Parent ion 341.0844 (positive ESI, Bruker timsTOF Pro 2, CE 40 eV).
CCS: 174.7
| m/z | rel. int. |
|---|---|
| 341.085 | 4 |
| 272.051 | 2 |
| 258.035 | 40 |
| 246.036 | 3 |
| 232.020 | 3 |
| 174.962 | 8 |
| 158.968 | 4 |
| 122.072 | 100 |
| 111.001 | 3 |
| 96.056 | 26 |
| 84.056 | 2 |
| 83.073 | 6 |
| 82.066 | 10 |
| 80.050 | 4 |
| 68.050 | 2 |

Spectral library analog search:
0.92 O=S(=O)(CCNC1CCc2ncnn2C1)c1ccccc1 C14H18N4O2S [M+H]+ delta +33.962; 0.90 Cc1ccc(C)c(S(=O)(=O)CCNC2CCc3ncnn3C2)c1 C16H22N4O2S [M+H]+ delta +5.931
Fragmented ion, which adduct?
[M+H]+
Molecular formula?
C14H17ClN4O2S
What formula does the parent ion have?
C14H18ClN4O2S+
Which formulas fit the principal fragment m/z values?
258.035 C11H13ClNO2S+, 232.020 C9H11ClNO2S+, 174.962 C6H4ClO2S+, 158.968 C6H4ClOS+, 122.072 C6H8N3+, 96.056 C4H6N3+, 83.073 C5H9N+, 82.066 C5H8N+
Best-matching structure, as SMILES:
O=S(=O)(CCNC1CCc2ncnn2C1)c1ccc(Cl)cc1
